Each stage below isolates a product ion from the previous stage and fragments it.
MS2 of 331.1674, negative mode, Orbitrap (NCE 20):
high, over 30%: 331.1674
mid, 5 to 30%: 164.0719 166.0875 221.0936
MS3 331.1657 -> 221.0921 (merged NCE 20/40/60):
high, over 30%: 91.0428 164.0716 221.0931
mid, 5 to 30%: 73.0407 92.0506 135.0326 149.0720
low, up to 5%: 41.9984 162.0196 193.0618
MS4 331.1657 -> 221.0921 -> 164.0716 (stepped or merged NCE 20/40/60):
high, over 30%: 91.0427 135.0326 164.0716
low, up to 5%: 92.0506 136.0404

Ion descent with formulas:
C18H23N2O4- -(C7H10O)-> C11H13N2O3- -(C2H3NO)-> C9H10NO2-
1. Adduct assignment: [M-H]-
2. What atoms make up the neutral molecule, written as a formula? C18H24N2O4
3. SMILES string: CCOC(=O)c1cccc(NC(=O)CNC(=O)C2CCCCC2)c1
